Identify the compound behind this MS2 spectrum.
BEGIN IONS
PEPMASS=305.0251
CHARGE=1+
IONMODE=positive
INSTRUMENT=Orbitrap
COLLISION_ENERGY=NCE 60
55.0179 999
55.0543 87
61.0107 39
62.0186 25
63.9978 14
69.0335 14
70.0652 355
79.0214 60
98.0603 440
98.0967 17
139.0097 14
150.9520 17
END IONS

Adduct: [M+H]+
Fragments: 98.0603 C5H8NO+; 70.0652 C4H8N+; 55.0543 C4H7+; 55.0179 C3H3O+
Formula: C12H11Cl2FN2O2
Rdbe: 7
Smiles: O=C1CCCC(C(=O)Nc2cc(Cl)c(F)c(Cl)c2)N1
